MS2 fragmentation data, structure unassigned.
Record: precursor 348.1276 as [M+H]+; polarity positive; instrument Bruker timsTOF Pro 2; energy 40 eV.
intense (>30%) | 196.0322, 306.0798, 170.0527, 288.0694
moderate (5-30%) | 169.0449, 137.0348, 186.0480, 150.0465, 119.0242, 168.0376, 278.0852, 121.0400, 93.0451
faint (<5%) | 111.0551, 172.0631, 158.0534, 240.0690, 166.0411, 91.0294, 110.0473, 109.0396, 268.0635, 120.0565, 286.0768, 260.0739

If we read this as [M+H]+, the neutral should be 348.1276 - 1.0073 = 347.1203 Da.
Taking C16H15F2N5O2 from the 70 candidates at 10 ppm (+2.7 ppm error, RDBE 11).
Peak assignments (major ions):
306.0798 C13H10F2N5O2+, loss of propene (C3H6)
288.0694 C13H8F2N5O+, loss of C3H8O
278.0852 C12H10F2N5O+, loss of C4H6O
196.0322 C8H4F2N3O+, loss of C8H12N2O
170.0527 C7H6F2N3+, loss of C9H10N2O2
168.0376 C7H4F2N3+, loss of C9H12N2O2
150.0465 C7H5FN3+, loss of C9H11FN2O2
137.0348 C6H5N2O2+, loss of C10H11F2N3
119.0242 C6H3N2O+, loss of C10H13F2N3O
Substructures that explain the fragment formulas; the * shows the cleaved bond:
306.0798 *Oc1ncccc1NC(=O)c1ccc2nnc(C(F)F)n2c1
288.0694 *c1ncccc1NC(=O)c1ccc2nnc(C(F)F)n2c1
196.0322 *C(=O)c1ccc2nnc(C(F)F)n2c1
170.0527 *c1ccc2nnc(C(F)F)n2c1
Conclusion: 3-(difluoromethyl)-N-[2-(propan-2-yloxy)pyridin-3-yl]-[1,2,4]triazolo[4,3-a]pyridine-6-carboxamide, C16H15F2N5O2, CC(C)Oc1ncccc1NC(=O)c1ccc2nnc(C(F)F)n2c1.
